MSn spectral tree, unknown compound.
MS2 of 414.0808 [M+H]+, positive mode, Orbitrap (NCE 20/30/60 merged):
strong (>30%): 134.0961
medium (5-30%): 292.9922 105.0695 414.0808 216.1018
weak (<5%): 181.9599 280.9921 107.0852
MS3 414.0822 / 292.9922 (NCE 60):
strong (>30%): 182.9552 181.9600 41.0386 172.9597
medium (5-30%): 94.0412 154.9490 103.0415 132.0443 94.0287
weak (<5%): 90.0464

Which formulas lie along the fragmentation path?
C20H21BrN3O2+, minus C8H11N gives C12H10BrN2O2+
Q: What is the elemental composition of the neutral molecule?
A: C20H20BrN3O2
Q: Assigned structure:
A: Cc1ccc(N2CC(C(=O)NN=Cc3ccc(Br)cc3)CC2=O)c(C)c1
